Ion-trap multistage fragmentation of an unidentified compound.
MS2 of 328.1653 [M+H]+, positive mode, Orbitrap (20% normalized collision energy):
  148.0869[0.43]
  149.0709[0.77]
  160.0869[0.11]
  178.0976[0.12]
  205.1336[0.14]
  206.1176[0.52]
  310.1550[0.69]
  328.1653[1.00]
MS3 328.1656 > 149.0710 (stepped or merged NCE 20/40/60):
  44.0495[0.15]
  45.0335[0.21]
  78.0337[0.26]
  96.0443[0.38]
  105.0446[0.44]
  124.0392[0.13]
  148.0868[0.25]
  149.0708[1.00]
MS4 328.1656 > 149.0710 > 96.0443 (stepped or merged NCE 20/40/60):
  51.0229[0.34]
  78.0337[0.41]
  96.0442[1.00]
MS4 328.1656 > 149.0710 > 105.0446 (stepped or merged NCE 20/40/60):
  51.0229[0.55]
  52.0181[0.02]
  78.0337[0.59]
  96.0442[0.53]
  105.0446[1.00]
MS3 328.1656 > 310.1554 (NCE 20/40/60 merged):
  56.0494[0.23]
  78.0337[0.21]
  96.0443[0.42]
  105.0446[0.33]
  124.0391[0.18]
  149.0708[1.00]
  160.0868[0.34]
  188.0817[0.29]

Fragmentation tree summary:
C18H22N3O3+ -(C10H13NO2)-> C8H9N2O+ -(C3H3N)-> C5H6NO+
C18H22N3O3+ -(C10H13NO2)-> C8H9N2O+ -(C2H4O)-> C6H5N2+
C18H22N3O3+ -(H2O)-> C18H20N3O2+
{"formula": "C18H21N3O3", "smiles": "Cc1ccc(OCC(=O)NCCNC(=O)c2ccccn2)cc1C"}
